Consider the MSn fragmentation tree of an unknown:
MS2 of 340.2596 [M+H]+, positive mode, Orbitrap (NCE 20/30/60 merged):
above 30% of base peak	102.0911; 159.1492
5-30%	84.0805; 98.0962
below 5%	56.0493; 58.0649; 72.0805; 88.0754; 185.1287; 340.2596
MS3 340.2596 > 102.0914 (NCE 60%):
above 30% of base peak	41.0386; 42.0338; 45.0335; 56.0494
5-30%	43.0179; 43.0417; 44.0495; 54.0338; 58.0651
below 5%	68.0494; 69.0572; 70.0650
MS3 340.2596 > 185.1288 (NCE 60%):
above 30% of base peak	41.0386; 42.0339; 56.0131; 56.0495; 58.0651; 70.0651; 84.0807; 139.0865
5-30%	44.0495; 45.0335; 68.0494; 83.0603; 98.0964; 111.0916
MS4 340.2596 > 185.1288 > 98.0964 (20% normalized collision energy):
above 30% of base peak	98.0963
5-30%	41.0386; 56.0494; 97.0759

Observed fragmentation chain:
C18H34N3O3+ -(C13H22N2O2)-> C5H12NO+
C18H34N3O3+ -(C9H17NO)-> C9H17N2O2+ -(C3H5NO2)-> C6H12N+
Question: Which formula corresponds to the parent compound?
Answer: C18H33N3O3
Question: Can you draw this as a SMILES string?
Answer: CC1CN(C(=O)NCC2CCOC3(CCC3)C2)CC(C)N1CCO
